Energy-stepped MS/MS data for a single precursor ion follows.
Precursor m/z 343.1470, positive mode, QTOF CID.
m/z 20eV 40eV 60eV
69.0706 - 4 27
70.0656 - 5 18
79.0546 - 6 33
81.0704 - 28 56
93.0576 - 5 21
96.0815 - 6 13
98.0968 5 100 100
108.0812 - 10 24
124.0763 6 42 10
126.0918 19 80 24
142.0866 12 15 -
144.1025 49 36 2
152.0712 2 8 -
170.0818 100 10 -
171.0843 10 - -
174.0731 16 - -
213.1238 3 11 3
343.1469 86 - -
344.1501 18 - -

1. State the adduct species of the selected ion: [M+H]+
2. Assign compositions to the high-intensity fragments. 213.1238 C10H17N2O3+, 174.0731 C8H10F2NO+, 144.1025 C7H14NO2+, 142.0866 C7H12NO2+, 126.0918 C7H12NO+, 124.0763 C7H10NO+, 108.0812 C7H10N+, 98.0968 C6H12N+
3. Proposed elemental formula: C16H20F2N2O4
4. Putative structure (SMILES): c1(F)ccc(OCCNC(=O)N2CCC(C(=O)O)C(C)C2)c(F)c1
5. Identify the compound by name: 1-{[2-(2,4-difluorophenoxy)ethyl]carbamoyl}-3-methylpiperidine-4-carboxylic acid
